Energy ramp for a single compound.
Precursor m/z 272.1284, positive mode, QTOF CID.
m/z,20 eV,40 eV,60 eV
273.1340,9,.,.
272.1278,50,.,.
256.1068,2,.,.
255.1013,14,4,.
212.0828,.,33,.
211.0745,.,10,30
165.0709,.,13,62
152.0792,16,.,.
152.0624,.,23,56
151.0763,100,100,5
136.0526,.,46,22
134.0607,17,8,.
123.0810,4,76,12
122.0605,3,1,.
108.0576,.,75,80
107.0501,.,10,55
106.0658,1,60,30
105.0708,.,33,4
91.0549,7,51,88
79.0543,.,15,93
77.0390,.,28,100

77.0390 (C6H5+) becomes the base peak at high energy, while 151.0763 (C9H11O2+) holds that role at low energy.
{"adduct": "[M+H]+", "fragments": "255.1013 C16H15O3+, 212.0828 C14H12O2+, 211.0745 C14H11O2+, 165.0709 C13H9+, 151.0763 C9H11O2+, 136.0526 C8H8O2+, 134.0607 C8H8NO+, 123.0810 C8H11O+", "formula": "C16H17NO3", "smiles": "COc1cc(C)ccc1OCc1ccc(C(N)=O)cc1"}
